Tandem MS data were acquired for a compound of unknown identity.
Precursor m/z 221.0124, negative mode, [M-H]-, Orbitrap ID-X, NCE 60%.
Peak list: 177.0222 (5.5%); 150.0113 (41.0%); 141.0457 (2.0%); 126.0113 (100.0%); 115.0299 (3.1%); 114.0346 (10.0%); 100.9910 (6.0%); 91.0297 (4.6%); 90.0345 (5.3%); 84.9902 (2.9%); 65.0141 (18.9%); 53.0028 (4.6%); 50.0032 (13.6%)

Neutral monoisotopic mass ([M-H]-): 221.0124 + 1.0073 = 222.0197 Da
Elemental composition C10H7ClN2O2 (+0.3 ppm, RDBE 8), picked from 11 formulas within 5 ppm.
Sub-formulas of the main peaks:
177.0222 C9H6ClN2-, loss of carbon dioxide (CO2)
65.0141 C3HN2-, loss of C7H5ClO2
50.0032 C3N-, loss of C7H6ClNO2
Substructures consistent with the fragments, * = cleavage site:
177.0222 *c1cnn(-c2cccc(Cl)c2)c1
65.0141 *c1cnn(*)c1
So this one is 1-(3-chlorophenyl)-1H-pyrazole-4-carboxylic acid, C10H7ClN2O2, with SMILES O=C(O)c1cnn(-c2cccc(Cl)c2)c1.
